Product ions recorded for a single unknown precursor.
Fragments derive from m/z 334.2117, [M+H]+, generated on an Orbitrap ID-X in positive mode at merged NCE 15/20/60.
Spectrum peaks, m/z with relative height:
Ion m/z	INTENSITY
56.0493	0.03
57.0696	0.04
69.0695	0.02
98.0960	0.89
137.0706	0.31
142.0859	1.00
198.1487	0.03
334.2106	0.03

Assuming [M+H]+, what neutral mass results? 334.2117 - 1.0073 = 333.2044 Da.
5 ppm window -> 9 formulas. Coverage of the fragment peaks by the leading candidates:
C12H28N7O2P +0.6 ppm, 100%
C11H24FN9O2 +2.2 ppm, 100%
C18H27N3O3 -2.5 ppm, 100%
Rather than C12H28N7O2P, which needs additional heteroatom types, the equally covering C18H27N3O3 is selected (-2.5 ppm, RDBE 7).
Observed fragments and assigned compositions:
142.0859 C7H12NO2+, loss of C11H16N2O
137.0706 C7H9N2O+, loss of C11H19NO2
98.0960 C6H12N+, loss of C12H16N2O3
57.0696 C4H9+, loss of C14H19N3O3; butyl cation
Identified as CC(C)(C)OC(=O)N1CCC(COc2cc3c(nn2)CCC3)CC1 (molecular formula C18H27N3O3).
